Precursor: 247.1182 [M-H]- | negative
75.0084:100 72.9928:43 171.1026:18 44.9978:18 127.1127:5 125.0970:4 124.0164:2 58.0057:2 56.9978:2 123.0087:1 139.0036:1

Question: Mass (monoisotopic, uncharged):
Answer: 248.1260
Question: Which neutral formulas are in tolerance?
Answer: C11H20O6 (-2.1 ppm), C10H15F3N4 (+2.4 ppm), C8H12N10 (+3.4 ppm); 6 CHNOPSFCl formulas within 5 ppm
Question: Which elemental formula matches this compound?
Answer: C11H20O6
Question: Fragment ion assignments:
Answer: 171.1026 C9H15O3-, 127.1127 C8H15O-, 75.0084 C2H3O3-, 72.9928 C2HO3-, 44.9978 CHO2-
Question: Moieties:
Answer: carboxylic acid; alcohol; long alkyl chain
Question: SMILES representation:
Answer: O=C(O)CCCCCCCC(O)C(O)C(=O)O
Question: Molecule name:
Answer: 2,3-Dihydroxyundecanedioic acid
Question: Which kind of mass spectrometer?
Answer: Orbitrap ID-X
Question: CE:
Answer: NCE 60%
